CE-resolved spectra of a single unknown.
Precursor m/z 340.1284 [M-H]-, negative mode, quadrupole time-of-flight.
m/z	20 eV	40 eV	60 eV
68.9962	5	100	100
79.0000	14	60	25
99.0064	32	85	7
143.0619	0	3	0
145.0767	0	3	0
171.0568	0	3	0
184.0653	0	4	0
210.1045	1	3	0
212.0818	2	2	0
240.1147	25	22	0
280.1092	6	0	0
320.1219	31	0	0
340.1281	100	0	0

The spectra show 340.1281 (C16H17F3N3O2-) as the strongest signal at low energy, with 68.9962 (CF3-) taking its place at high energy.
Fragments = 320.1219 C16H16F2N3O2-; 240.1147 C14H14N3O-; 99.0064 C2H2F3O-; 79.0000 C2HF2O-; 68.9962 CF3-
Formula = C16H18F3N3O2
Smiles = n1(-c2ccccc2)nc(C)c(NC(=O)CCOCC(F)(F)F)c1C
